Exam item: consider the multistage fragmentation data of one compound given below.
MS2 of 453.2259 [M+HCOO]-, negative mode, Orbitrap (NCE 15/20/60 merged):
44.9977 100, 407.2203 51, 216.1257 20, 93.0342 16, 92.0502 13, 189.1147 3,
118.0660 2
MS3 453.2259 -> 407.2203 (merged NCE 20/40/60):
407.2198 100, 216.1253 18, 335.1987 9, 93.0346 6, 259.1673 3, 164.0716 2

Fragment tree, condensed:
C23H29N6O4- -(CH2O2)-> C22H27N6O2-
Formula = C22H28N6O2
Smiles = C1CN(C(=O)C(C)Oc2ccccc2)CCN1c1cc(CCC)n2c(C)nnc2n1
Name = 1-(4-{3-METHYL-5-PROPYL-[1,2,4]TRIAZOLO[4,3-A]PYRIMIDIN-7-YL}PIPERAZIN-1-YL)-2-PHENOXYPROPAN-1-ONE
